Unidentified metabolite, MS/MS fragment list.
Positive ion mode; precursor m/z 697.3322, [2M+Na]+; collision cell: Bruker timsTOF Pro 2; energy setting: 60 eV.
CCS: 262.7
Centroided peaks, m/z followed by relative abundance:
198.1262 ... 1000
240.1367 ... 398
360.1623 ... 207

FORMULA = C18H27NO3S
SMILES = CCCC1c2ccccc2CCN1C(=O)CS(=O)(=O)C(C)(C)C
